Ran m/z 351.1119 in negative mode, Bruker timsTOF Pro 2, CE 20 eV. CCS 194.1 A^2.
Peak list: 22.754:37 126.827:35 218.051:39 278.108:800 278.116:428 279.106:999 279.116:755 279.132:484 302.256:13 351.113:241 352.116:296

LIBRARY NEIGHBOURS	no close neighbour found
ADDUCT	[M+HCOO]-
CANDIDATE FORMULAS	C16H19ClN2O2 (+0.6 ppm), C11H22ClF3N2S (-2.4 ppm), C14H15FN4O3 (+2.9 ppm), C14H23FO2S2 (+4.4 ppm), C11H16F6N2O (-9.8 ppm); 45 CHNOPSFCl formulas within 10 ppm
FORMULA	C16H19ClN2O2
SMILES	NC(=O)C1CCCC(C(=O)N2CCc3cc(Cl)ccc32)C1
